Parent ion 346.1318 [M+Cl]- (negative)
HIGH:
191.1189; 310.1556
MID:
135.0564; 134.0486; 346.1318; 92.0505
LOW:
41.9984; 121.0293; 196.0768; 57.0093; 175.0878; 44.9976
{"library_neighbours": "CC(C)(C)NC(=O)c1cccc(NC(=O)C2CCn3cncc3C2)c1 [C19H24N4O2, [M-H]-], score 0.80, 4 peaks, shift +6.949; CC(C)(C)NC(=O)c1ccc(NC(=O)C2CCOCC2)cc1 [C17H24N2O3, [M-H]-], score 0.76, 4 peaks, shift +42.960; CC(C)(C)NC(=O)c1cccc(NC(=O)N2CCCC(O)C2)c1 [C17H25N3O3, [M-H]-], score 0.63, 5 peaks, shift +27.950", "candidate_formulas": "C11H18FN9O (+1.8 ppm), C18H21N3O2 (-3.1 ppm), C11H26FN5S2 (+3.3 ppm), C16H20F3N3 (+4.7 ppm); 13 CHNOPSFCl formulas within 5 ppm", "formula": "C18H21N3O2", "fragments": "310.1556 C18H20N3O2-; 191.1189 C11H15N2O-; 135.0564 C7H7N2O-", "smiles": "CC(C)(C)N(NC(=O)Nc1ccccc1)C(=O)c1ccccc1", "instrument": "Orbitrap ID-X, MSn scans merged into one pseudo-MS2", "collision_energy": "stepped or merged NCE 15/20/40/60"}
